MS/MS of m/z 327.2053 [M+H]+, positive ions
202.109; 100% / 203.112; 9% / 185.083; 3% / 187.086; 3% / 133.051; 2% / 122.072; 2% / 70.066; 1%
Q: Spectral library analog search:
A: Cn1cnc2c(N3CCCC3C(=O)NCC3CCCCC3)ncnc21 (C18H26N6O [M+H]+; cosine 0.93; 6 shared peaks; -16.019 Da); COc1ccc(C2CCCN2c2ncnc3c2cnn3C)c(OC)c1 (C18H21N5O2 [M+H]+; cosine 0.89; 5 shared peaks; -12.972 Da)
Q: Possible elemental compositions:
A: C15H26F4N2O (-0.3 ppm), C16H22N8 (+3.9 ppm), C12H27FN4O5 (+4.5 ppm), C15H26N4O4 (+8.0 ppm); 25 CHNOPSFCl formulas within 10 ppm
Q: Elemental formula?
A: C16H22N8
Q: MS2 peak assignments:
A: 202.109 C10H12N5+; 185.083 C10H9N4+
Q: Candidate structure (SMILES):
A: C(C)(C)Cn1cnnc1C1CCCN1c1ncnc2c1cnn2C
Q: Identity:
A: 3-(1-{1-methyl-1H-pyrazolo[3,4-d]pyrimidin-4-yl}pyrrolidin-2-yl)-4-(2-methylpropyl)-4H-1,2,4-triazole
Q: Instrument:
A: Bruker timsTOF Pro 2
Q: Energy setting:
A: 40 eV
Q: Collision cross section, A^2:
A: 178.4
